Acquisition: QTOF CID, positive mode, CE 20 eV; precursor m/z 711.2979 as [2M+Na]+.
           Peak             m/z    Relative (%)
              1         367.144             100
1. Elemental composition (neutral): C19H21FN2O3
